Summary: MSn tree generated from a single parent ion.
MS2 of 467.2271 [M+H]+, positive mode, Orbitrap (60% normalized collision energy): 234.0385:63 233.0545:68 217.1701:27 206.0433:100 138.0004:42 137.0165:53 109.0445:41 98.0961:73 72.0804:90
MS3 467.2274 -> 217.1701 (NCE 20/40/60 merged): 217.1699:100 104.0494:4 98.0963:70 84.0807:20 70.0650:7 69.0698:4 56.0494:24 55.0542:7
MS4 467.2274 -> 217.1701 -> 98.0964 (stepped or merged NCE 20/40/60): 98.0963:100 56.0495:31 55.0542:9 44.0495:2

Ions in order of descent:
C26H32FN4OS+ -(C12H11FN2OS)-> C14H21N2+ -(C8H9N)-> C6H12N+
Q: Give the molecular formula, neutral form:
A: C26H31FN4OS
Q: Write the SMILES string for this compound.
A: O=C(Cc1csc(Cc2ccc(F)cc2)n1)NCCCCN1CCN(c2ccccc2)CC1
